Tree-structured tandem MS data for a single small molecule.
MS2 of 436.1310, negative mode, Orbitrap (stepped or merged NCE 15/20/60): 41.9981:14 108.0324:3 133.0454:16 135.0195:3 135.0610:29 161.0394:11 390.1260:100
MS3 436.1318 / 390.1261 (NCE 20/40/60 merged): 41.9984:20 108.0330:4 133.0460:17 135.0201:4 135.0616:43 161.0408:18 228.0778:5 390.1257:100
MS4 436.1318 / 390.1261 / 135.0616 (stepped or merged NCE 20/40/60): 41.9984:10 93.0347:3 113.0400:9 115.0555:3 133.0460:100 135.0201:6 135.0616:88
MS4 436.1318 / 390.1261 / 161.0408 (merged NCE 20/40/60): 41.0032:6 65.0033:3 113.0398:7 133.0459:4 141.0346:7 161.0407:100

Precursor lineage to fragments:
C23H19FN3O5-, minus CH2O2 gives C22H17FN3O3-, minus C13H9N3O3 gives C9H8F-
C23H19FN3O5-, minus CH2O2 gives C22H17FN3O3-, minus C12H11N3O2 gives C10H6FO-
Adduct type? [M+HCOO]-
Give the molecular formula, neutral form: C22H18FN3O3
Best-matching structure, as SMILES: NC(=O)c1cccc(Oc2ccc(NC(=O)C3CC3c3ccc(F)cc3)cn2)c1
